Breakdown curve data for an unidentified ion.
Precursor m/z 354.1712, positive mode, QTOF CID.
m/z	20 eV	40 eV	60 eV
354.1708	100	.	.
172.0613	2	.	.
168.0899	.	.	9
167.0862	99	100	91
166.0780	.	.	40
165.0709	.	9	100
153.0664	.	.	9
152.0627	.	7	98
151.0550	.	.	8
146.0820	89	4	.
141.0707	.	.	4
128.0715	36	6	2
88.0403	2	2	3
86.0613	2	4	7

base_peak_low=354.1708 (C21H24NO4+); base_peak_high=165.0709 (C13H9+)
Adduct: [M+H]+
Fragments: 167.0862 C13H11+, 165.0709 C13H9+, 146.0820 C6H12NO3+, 128.0715 C6H10NO2+
Formula: C21H23NO4
Smiles: O=C(O)CC1CN(C(=O)CC(c2ccccc2)c2ccccc2)CCO1
